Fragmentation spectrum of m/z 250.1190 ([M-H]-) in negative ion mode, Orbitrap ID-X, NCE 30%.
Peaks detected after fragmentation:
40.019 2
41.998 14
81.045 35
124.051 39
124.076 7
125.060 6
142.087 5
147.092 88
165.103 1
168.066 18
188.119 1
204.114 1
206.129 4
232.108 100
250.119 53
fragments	232.108 C12H14N3O2-; 168.066 C8H10NO3-; 124.051 C5H6N3O-; 81.045 C4H5N2-; 41.998 CNO-
diagnostic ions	41.998 = cyanate
formula	C12H17N3O3
rdbe	6
smiles	Cc1cc(C(=O)NC2CCC(C(=O)O)CC2)n[nH]1
